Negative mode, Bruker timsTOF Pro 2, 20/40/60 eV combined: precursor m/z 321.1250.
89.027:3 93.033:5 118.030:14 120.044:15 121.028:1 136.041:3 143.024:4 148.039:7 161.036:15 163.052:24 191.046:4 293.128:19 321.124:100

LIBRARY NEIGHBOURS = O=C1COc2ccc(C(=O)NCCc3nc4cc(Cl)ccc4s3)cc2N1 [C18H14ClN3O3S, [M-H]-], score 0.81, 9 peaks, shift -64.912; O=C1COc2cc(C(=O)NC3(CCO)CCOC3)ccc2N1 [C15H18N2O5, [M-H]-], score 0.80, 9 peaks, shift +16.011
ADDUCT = [M-H]-
FORMULA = C19H18N2O3
FRAGMENTS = 293.128 C18H17N2O2-, 163.052 C8H7N2O2-, 161.036 C8H5N2O2-, 120.044 C7H6NO-, 118.030 C7H4NO-
RDBE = 12
SMILES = C1(=O)COc2ccc(C(=O)NC3(C)Cc4ccccc4C3)cc2N1
